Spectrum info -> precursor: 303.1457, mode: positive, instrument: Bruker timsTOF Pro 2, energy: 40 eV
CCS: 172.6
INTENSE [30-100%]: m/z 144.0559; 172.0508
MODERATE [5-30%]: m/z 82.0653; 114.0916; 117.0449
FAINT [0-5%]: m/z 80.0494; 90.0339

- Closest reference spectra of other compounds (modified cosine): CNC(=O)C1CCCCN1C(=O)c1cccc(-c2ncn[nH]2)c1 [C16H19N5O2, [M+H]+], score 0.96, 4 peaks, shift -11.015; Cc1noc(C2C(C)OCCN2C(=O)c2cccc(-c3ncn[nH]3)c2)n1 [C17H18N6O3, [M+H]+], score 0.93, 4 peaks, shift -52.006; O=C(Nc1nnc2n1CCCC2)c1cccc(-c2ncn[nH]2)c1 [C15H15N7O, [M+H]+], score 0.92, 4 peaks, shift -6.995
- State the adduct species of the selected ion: [M+H]+
- Neutral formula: C15H18N4O3
- Assigned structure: COC1CC(CO)N(C(=O)c2cccc(-c3ncn[nH]3)c2)C1
